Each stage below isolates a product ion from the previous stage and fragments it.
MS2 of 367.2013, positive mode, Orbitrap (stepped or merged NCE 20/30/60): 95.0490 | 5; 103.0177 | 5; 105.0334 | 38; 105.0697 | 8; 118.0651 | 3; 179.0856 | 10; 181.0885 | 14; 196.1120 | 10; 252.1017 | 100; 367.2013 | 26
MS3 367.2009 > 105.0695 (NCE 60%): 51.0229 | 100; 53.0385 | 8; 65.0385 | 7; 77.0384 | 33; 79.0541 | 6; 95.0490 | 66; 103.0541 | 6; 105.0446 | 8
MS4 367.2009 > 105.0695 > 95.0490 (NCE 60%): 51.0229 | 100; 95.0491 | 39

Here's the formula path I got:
C22H27N2O3+ -(C14H18N2O3)-> C8H9+
Adduct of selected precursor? [M+H]+
Molecular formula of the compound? C22H26N2O3
Report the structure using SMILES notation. COCC1CCN(C(=O)c2ccc(C(=O)NCc3cccc(C)c3)cc2)C1
